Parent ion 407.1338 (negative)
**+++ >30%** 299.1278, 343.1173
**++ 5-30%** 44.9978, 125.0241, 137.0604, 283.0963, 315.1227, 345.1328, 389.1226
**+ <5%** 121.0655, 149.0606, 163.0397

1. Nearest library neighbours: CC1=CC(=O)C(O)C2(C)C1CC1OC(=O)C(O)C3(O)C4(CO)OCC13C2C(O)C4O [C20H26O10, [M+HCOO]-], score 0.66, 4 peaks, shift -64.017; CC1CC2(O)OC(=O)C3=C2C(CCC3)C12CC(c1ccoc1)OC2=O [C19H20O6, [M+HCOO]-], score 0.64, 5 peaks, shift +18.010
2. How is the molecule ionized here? [M-H]-
3. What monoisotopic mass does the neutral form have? 408.1420
4. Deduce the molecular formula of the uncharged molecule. C20H24O9
5. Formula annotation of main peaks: 389.1226 C20H21O8-; 345.1328 C19H21O6-; 343.1173 C19H19O6-; 299.1278 C18H19O4-; 125.0241 C6H5O3-
6. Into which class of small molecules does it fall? Terpene lactones
7. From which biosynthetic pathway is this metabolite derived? Terpenoids; Triterpenoids; Quassinoids
8. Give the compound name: Eurycomanone
9. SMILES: C=C1C(O)C2(O)OCC34C(CC5C(C)=CC(=O)C(O)C5(C)C23)OC(=O)C(O)C14O
10. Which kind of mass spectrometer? Orbitrap ID-X
11. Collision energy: stepped or merged NCE 15/20/60
